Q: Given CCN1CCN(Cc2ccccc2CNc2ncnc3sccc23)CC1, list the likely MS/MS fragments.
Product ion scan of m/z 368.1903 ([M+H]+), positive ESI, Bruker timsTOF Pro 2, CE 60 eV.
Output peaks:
S, > 30 %	93.070 [C7H9+], 103.054 [C8H7+], 105.070 [C8H9+], 120.081 [C8H10N+], 135.002 [C6H3N2S+]
M, 5–30 %	77.039 [C6H5+], 79.054 [C6H7+], 84.081 [C5H10N+], 91.054 [C7H7+], 146.097 [C10H12N+], 225.049 [C13H9N2S+], 237.049 [C14H9N2S+], 239.052 [C13H9N3S+], 252.059 [C14H10N3S+], 254.076 [C14H12N3S+]
CCS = 186.6
